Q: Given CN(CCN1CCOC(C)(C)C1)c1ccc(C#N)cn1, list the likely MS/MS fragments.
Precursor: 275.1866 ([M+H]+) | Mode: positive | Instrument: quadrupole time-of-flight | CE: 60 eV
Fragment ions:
#1 (160.088 40) (C9H10N3+)
#2 (158.072 2) (C9H8N3+)
#3 (144.056 100) (C8H6N3+)
#4 (134.073 4) (C7H8N3+)
#5 (132.057 14) (C7H6N3+)
#6 (131.061 4) (C8H7N2+)
#7 (120.058 9) (C6H6N3+)
#8 (119.061 29) (C7H7N2+)
#9 (118.053 9) (C7H6N2+)
#10 (117.045 5) (C7H5N2+)
#11 (105.045 8) (C6H5N2+)
#12 (103.030 35) (C6H3N2+)
#13 (92.050 4) (C6H6N+)
#14 (90.035 2) (C6H4N+)
#15 (76.019 6) (C5H2N+)
